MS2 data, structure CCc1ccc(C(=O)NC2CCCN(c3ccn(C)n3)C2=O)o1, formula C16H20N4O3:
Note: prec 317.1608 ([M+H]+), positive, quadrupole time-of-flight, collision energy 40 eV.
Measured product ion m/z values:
Ion m/z;INTENSITY;Ion
108.0561;6;C5H6N3+
110.0719;9;C5H8N3+
123.0447;47;C7H7O2+
148.0878;3;C8H10N3+
150.1032;100;C8H12N3+
178.0978;3;C9H12N3O+
221.1035;4;C10H13N4O2+
CCS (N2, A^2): 177.7
